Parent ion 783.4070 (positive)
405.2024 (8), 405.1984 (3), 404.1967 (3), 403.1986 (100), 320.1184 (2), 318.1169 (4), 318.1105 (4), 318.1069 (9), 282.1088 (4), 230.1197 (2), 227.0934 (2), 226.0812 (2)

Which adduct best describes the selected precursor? [2M+Na]+
Neutral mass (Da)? 380.2100
Identify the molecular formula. C23H28N2O3
Annotate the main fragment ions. 403.1986 C23H28N2NaO3+; 318.1105 C18H17NNaO3+
Structure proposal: c1cccc(CCNC(=O)C(C)Oc2ccccc2C(=O)N2CCCCC2)c1
Instrument: Bruker timsTOF Pro 2
CE: 60 eV
